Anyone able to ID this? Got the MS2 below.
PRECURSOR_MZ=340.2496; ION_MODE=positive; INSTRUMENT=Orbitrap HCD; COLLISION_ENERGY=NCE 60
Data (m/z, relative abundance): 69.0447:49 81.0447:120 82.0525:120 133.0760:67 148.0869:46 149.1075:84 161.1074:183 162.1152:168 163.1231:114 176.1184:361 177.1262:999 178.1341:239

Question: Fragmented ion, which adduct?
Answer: [M+H]+
Question: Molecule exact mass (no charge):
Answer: 339.2423
Question: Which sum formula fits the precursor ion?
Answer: C20H30N5+
Question: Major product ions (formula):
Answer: 178.1341 C10H16N3+; 177.1262 C10H15N3+; 176.1184 C10H14N3+; 163.1231 C10H15N2+; 162.1152 C10H14N2+; 161.1074 C10H13N2+; 82.0525 C4H6N2+; 81.0447 C4H5N2+
Question: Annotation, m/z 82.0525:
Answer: C4H6N2+
Question: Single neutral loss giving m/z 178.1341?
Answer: C10H14N2
Question: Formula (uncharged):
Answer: C20H29N5
Question: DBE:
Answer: 9
Question: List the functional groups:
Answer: secondary amine, pyridine, pyrrolidine, imidazole
Question: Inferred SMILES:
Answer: c1cc(CNC(c2ncc[nH]2)C2CCCCC2)cc(N2CCCC2)n1
